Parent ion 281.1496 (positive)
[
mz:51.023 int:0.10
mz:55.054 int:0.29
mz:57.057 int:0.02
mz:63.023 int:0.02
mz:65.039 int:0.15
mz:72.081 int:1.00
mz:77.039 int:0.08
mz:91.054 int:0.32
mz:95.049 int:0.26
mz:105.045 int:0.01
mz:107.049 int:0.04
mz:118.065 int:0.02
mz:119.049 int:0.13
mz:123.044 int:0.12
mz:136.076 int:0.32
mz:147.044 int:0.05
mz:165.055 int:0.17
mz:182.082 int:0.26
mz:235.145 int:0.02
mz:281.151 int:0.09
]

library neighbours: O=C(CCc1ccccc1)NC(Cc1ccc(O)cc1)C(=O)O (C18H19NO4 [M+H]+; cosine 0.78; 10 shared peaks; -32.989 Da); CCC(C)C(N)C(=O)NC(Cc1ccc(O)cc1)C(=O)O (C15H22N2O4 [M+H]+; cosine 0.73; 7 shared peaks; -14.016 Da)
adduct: [M+H]+
neutral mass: 280.1423
formula: C14H20N2O4
diagnostic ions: 136.076 = tyrosine immonium; 107.049 = hydroxybenzyl; 91.054 = benzyl/tropylium; 77.039 = phenyl
class: Amino acids, peptides, and analogues
smiles: CC(C)C(N)C(=O)NC(Cc1ccc(O)cc1)C(=O)O
name: Val-Tyr
instrument: Orbitrap ID-X, MSn scans merged into one pseudo-MS2
collision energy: NCE 15/20/40/60 merged
